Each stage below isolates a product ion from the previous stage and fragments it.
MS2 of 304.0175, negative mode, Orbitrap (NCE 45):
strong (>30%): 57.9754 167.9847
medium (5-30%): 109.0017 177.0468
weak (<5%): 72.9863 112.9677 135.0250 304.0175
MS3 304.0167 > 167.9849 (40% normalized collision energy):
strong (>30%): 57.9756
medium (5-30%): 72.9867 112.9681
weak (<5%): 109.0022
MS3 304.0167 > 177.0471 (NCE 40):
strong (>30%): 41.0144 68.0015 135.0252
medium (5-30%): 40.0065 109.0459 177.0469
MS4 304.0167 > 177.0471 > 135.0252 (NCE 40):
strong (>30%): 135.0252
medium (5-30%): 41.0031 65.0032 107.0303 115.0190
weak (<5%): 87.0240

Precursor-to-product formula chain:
C11H6F4N3OS- -(C8H5FO)-> C3HF3N3S-
{"adduct": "[M-H]-", "formula": "C11H7F4N3OS", "smiles": "FC(F)(F)c1nnc(NC(=O)Cc2ccc(F)cc2)s1"}
